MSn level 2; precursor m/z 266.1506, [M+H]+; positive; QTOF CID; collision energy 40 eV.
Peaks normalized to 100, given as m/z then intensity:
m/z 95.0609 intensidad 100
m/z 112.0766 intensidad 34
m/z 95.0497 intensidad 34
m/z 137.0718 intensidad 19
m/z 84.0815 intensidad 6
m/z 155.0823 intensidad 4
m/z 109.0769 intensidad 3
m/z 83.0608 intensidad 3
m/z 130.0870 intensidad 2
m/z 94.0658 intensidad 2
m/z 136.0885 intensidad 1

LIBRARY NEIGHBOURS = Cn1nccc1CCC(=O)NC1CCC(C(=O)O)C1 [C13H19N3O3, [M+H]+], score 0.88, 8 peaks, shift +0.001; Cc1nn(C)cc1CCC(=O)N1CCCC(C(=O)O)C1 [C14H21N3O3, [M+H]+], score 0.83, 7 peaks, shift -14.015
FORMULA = C13H19N3O3
PRECURSOR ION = C13H20N3O3+
FRAGMENTS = 137.0718 C7H9N2O+, 112.0766 C6H10NO+, 109.0769 C6H9N2+, 95.0609 C5H7N2+, 95.0497 C6H7O+, 84.0815 C5H10N+
SMILES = Cn1cc(CCC(=O)NC2CCCC2C(=O)O)cn1
